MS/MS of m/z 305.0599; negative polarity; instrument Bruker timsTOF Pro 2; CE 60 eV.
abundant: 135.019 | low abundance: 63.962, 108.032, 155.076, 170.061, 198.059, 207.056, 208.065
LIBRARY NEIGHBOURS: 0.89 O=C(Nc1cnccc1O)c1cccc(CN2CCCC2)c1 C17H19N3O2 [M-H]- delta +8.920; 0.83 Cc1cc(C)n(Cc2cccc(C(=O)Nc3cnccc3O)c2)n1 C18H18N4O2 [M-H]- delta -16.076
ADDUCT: [M-H]-
CANDIDATE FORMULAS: C14H14N2O4S (-0.8 ppm), C11H18ClF3O2S (+1.2 ppm), C10H7F5N6 (+6.3 ppm), C10H13F2N4O3P (-7.0 ppm), C8H12FN6O4P (+9.8 ppm); 72 CHNOPSFCl formulas within 10 ppm
FORMULA: C14H14N2O4S
SMILES: CS(=O)(=O)Cc1cccc(C(=O)Nc2ncccc2O)c1
